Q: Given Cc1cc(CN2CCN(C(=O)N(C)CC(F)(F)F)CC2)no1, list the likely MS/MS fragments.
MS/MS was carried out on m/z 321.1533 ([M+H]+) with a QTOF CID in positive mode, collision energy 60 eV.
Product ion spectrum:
mz,intensity
70.029,4
83.061,3
90.036,100
91.055,2
97.077,9
125.072,7
126.053,3
140.033,59
183.075,3
209.090,2
